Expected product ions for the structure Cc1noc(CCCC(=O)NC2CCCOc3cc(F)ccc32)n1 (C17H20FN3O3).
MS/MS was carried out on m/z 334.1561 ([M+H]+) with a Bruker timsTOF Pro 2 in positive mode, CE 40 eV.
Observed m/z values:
<x>165.0717 153.0661 150.0480 145.0650 137.0765 137.0408 125.0404 117.0711 109.0453</x>
<height>999 78 35 23 207 23 212 38 399</height>
